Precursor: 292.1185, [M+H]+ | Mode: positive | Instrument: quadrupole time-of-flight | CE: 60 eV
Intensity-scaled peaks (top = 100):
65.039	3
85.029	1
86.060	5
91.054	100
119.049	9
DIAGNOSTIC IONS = 91.054 = benzyl/tropylium
FORMULA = C15H17NO5
GROUPS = carboxylic acid; amide; benzene ring; morpholine
SMILES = O=C(O)CC1CN(C(=O)C2COc3ccccc32)CCO1
